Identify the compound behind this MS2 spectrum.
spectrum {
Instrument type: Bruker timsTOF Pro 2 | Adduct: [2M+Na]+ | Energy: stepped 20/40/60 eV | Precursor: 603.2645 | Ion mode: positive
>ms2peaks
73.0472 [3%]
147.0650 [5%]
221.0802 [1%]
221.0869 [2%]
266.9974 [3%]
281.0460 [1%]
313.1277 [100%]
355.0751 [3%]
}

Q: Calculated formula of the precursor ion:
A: C28H36N8NaO6+
Q: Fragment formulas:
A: 313.1277 C14H18N4NaO3+
Q: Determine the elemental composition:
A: C14H18N4O3
Q: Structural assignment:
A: Cc1ccoc1C(=O)N1CCCC(O)(Cn2ccnn2)C1
